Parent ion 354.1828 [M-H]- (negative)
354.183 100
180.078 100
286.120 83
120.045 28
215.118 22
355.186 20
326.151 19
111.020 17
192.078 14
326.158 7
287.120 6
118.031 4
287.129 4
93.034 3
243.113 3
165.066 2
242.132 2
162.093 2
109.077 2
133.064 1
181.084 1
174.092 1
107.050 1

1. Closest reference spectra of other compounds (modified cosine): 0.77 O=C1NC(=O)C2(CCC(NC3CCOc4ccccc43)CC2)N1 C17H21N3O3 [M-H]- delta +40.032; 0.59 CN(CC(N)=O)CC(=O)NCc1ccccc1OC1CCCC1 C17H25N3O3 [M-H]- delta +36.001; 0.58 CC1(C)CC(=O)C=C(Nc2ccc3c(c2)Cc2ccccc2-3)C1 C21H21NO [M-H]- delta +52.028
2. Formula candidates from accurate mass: C20H25N3O3 (+1.4 ppm), C18H27F2N3S (+2.0 ppm), C12H30ClN7OS (-5.7 ppm), C15H31F2N3S2 (-7.5 ppm); 44 CHNOPSFCl formulas within 10 ppm
3. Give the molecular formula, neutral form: C20H25N3O3
4. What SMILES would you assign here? O=C1NC(=O)C2(CCC(NC3CC4(CCC4)Oc4ccccc43)CC2)N1
5. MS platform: Bruker timsTOF Pro 2
6. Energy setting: 40 eV
7. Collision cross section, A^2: 200.1
